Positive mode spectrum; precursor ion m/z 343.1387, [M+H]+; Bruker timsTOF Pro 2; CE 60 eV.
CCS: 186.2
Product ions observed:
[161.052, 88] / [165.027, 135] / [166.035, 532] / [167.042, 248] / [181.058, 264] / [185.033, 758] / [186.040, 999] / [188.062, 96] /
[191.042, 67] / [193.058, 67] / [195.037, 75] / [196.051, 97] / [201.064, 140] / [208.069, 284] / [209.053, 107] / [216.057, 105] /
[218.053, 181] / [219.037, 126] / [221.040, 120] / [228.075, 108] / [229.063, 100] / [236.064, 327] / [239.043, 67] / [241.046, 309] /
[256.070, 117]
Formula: C15H17F3N4O2
Name: N-(propan-2-yl)-2-{[2-(trifluoromethyl)imidazo[1,2-a]pyridin-6-yl]formamido}propanamide
Smiles: CC(C)NC(=O)C(C)NC(=O)c1ccc2nc(C(F)(F)F)cn2c1
